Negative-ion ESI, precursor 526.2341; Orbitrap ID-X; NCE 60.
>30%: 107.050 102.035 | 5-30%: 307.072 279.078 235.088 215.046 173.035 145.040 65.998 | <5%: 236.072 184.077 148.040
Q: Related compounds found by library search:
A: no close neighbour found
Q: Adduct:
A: [M-H]-
Q: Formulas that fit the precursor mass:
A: C31H33N3O5 (-1.2 ppm), C16H34F5N9O3S (-2.2 ppm), C22H40F2N3O5PS (+3.7 ppm), C21H42ClF4N3OS2 (+3.8 ppm), C34H32F3NO (-4.2 ppm); 146 CHNOPSFCl formulas within 5 ppm
Q: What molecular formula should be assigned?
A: C31H33N3O5
Q: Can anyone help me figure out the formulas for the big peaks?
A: 173.035 C9H5N2O2-, 107.050 C7H7O-, 102.035 C7H4N-
Q: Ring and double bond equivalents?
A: 17
Q: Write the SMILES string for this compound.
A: Cc1cc(C(O)=C2C(=O)C(=O)N(CCCN3CCOCC3)C2c2ccncc2)ccc1OCc1ccccc1
